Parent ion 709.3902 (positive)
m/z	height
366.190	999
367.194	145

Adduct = [2M+Na]+
Formula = C18H25N5O2
Precursor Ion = C36H50N10NaO4+
Smiles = c1(C2C(CNC(=O)c3[nH]ccc3C)CCC(=O)N2CC)cnn(C)c1
Instrument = Bruker timsTOF Pro 2
Collision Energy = 40 eV
Ccs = 274.7
